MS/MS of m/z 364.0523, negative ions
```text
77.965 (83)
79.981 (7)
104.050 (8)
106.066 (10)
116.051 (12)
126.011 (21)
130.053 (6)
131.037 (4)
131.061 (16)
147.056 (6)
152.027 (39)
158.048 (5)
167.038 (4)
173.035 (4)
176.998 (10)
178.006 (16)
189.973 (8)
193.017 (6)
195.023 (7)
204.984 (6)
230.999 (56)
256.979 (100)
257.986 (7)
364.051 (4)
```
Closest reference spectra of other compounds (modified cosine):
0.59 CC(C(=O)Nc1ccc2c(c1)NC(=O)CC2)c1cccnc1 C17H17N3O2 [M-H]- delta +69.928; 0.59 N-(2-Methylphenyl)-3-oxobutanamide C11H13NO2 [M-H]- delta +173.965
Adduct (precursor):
[M-H]-
Neutral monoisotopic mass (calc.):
365.0601
Empirical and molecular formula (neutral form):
C16H16ClN3O3S
Can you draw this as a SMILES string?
Cc1ccccc1N1C(=O)c2cc(S(N)(=O)=O)c(Cl)cc2NC1C
Identify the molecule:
BIDD:GT0410
Which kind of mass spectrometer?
Orbitrap ID-X
Which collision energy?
NCE 45
